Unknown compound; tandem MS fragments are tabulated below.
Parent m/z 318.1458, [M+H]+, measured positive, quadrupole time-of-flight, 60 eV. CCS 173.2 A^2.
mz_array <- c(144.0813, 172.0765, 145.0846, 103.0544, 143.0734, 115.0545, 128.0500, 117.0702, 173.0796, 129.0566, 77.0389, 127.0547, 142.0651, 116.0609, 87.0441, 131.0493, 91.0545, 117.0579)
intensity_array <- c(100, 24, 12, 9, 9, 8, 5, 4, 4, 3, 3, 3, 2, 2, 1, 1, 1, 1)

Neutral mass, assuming [M+H]+: 318.1458 - 1.0073 = 317.1385 Da.
Taking C16H19N3O4 from the 42 candidates at 10 ppm (+3.1 ppm error, RDBE 9).
Breaking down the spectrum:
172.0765 C11H10NO+, loss of C5H10N2O3
144.0813 C10H10N+, loss of C6H10N2O4
143.0734 C10H9N+, loss of C6H11N2O4
128.0500 C9H6N+, loss of C7H14N2O4
Observed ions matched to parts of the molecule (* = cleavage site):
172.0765 *Cc1cc2ccccc2n(C)c1=O
These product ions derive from c1cccc2c1cc(CNC(=O)NCCCC(=O)O)c(=O)n2C, molecular formula C16H19N3O4.
